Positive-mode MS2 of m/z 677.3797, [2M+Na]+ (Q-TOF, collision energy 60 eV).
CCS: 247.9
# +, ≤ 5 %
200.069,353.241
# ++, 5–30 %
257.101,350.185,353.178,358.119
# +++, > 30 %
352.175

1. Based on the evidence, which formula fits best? C19H25N3O2
2. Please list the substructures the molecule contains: urea, benzene ring, pyridine
3. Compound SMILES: CCOc1ccccc1CNC(=O)N(C)C(CC)c1ccncc1
